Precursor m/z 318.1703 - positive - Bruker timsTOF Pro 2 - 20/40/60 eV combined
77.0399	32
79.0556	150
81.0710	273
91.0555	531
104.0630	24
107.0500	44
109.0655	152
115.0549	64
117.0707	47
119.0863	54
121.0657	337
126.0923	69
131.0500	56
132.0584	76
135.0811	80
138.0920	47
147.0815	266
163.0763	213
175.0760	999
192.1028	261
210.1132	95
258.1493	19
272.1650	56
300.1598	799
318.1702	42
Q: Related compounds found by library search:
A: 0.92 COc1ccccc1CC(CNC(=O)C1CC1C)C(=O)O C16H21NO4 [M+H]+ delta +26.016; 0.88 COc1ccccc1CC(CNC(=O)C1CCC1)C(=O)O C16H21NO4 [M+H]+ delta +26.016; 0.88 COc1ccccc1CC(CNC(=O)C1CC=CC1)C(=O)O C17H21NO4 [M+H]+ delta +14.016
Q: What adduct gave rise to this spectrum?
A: [M+H]+
Q: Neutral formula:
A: C18H23NO4
Q: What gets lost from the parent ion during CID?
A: H2O (water) to 300.1598
Q: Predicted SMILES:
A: C1(C2CC2)CC1C(=O)NCC(Cc1ccccc1OC)C(=O)O
